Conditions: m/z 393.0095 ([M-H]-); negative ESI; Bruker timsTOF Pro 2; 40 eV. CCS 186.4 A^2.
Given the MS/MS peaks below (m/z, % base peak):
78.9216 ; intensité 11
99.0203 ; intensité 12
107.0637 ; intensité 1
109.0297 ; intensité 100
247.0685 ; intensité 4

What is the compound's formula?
C16H15BrN2O5
Exam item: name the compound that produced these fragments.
2-[(5-bromofuran-2-yl)formamido]-N-[(2,3-dihydro-1,4-benzodioxin-2-yl)methyl]acetamide
Structure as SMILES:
O=C(CNC(=O)c1ccc(Br)o1)NCC1COc2ccccc2O1
